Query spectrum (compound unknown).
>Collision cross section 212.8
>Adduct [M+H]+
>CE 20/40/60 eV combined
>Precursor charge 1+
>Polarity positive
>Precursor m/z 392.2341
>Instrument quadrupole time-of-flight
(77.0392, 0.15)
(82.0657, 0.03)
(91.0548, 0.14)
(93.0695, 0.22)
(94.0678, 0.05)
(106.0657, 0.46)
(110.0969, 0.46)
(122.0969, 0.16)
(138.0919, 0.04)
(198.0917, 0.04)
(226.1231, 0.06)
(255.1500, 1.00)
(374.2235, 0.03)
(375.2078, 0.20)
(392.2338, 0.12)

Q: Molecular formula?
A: C24H29N3O2
Q: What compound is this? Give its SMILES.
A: CCN(C(=O)Cc1ccc(NC(=O)C2(N)CC3(CCC3)C2)cc1)c1ccccc1
